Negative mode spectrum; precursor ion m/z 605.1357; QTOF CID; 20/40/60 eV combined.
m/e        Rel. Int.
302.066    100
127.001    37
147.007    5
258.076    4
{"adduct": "[2M-H]-", "neutral_mass": "303.0718", "formula": "C13H12F3NO4", "smiles": "C1(C)CN(C(=O)c2cc(F)c(F)c(O)c2F)CC1C(=O)O"}
